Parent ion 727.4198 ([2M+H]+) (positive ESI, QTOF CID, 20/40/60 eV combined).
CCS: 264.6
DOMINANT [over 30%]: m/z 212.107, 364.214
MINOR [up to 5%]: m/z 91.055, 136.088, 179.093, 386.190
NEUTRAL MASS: 363.2059
FORMULA: C21H25N5O
FRAGMENTS: 364.214 C21H26N5O+, 212.107 C14H14NO+, 179.093 C8H11N4O+, 136.088 C7H10N3+
GROUPS: amide, benzene ring
SMILES: Cc1cc(C(=O)NCCc2nnc3n2CCC3)c(C)n1Cc1ccccc1
